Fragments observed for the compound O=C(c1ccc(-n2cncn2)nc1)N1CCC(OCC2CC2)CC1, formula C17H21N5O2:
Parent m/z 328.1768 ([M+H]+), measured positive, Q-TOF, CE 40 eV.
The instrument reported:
over 30%: 173.0466 | 5 to 30%: 145.0508 146.0372 148.0500 175.0611 247.1197 274.1303
CCS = 186.0
